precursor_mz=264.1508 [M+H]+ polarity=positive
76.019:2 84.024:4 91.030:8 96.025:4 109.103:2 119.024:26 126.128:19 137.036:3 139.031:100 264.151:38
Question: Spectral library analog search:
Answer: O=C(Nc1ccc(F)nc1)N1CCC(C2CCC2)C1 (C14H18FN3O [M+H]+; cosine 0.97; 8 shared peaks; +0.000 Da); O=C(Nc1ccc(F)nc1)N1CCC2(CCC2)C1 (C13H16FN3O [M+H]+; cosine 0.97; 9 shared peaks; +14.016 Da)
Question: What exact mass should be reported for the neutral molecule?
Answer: 263.1434
Question: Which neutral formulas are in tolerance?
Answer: C14H18FN3O (+0.5 ppm), C16H22ClN (-2.1 ppm), C7H15F2N9 (+6.4 ppm), C13H23ClFNO (-6.4 ppm); 10 CHNOPSFCl formulas within 10 ppm
Question: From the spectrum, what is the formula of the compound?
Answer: C14H18FN3O
Question: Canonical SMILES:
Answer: O=C(Nc1ccc(F)nc1)N1CC2(CCCCC2)C1
Question: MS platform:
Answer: Bruker timsTOF Pro 2
Question: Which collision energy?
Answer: stepped 20/40/60 eV
Question: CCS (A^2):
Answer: 167.1
